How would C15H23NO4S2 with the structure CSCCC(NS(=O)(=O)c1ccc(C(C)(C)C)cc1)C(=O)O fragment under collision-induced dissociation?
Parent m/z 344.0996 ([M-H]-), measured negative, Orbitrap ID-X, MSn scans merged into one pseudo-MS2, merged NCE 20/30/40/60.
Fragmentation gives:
Abundant:
197.0630 / 63.9620 / 344.0972
Less abundant:
212.0740 / 148.1125
Low abundance:
149.0964 / 78.9731 / 238.0896 / 196.0430 / 79.9808 / 132.0814 / 296.0945
